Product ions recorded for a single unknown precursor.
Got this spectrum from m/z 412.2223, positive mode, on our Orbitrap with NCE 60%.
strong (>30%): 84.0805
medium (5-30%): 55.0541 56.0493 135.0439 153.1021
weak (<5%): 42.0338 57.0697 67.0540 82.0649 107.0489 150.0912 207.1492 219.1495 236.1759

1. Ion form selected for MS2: [M+H]+
2. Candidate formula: C23H29N3O4
3. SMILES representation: CC(C)(C)c1ccc(OCC2CCN(C(=O)CC3COc4ccccc4O3)C2)nn1
